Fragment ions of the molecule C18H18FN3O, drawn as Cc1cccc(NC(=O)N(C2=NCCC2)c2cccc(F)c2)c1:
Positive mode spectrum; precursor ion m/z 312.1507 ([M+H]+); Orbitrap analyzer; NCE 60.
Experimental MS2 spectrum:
m/z (Th)  Intensity
68.0491  20
112.0554  3
115.0539  6
135.0601  3
136.0554  8
142.0649  4
161.0632  3
162.0710  48
179.0976  100
